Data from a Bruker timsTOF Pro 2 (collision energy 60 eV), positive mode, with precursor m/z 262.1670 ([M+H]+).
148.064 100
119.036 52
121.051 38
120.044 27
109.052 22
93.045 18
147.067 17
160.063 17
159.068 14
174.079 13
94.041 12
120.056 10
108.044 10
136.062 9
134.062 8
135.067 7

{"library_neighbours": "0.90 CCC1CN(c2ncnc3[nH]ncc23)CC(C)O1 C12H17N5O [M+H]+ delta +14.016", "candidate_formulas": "C10H20FN5O2 (-1.5 ppm), C13H19N5O (+2.9 ppm), C10H23N5OS (-10.0 ppm); 8 CHNOPSFCl formulas within 10 ppm", "formula": "C13H19N5O", "fragments": "148.064 C6H6N5+; 121.051 C5H5N4+; 119.036 C5H3N4+", "smiles": "CCC1CN(c2ncnc3[nH]ncc23)CC(CC)O1"}
